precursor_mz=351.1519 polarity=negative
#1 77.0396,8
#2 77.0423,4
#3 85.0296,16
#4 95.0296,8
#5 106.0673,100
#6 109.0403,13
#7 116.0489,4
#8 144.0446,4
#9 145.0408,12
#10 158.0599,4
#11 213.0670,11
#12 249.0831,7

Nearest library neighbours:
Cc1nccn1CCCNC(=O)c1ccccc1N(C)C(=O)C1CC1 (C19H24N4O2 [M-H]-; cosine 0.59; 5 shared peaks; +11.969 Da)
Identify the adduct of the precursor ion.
[M-H]-
What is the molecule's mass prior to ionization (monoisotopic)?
352.1587
Chemical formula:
C21H21FN2O2
Formula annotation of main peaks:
249.0831 C16H10FN2-; 213.0670 C12H9N2O2-; 145.0408 C8H5N2O-; 95.0296 C6H4F-; 77.0396 C6H5-
Detected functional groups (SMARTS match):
amide; benzene ring; aryl fluoride
Please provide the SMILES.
C1C(NC(=O)c2ccccc2N(C)C(=O)C2CC2)C1c1ccc(F)cc1
Which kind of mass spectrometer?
Bruker timsTOF Pro 2
CE:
60 eV
Collision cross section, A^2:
187.0
